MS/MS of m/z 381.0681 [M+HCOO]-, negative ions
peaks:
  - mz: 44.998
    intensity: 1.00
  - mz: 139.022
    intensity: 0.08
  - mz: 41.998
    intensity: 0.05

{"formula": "C16H17ClN2O2S", "smiles": "CC(=O)c1ccc(CCNC(=O)NCc2ccc(Cl)cc2)s1", "instrument": "Orbitrap ID-X", "collision_energy": "60% (normalized)"}
